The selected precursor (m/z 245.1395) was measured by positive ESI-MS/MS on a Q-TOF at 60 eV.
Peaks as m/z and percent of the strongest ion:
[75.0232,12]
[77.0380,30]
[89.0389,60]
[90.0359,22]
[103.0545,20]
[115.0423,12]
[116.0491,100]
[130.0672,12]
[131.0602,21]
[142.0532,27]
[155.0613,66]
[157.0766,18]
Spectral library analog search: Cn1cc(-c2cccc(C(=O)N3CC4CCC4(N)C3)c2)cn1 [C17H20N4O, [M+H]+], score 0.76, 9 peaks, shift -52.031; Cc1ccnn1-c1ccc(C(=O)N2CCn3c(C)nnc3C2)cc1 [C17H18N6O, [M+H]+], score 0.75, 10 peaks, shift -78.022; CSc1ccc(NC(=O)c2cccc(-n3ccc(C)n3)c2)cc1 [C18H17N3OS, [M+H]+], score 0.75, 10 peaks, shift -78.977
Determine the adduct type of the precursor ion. [M+H]+
Which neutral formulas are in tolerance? C13H16N4O (-0.8 ppm), C10H17FN4O2 (-5.4 ppm), C12H21ClN2O (-8.3 ppm); 8 CHNOPSFCl formulas within 10 ppm
Formula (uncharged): C13H16N4O
What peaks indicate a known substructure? 77.0380 = phenyl
Propose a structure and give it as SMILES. Cc1ccn(-c2cccc(C(=O)NCCN)c2)n1
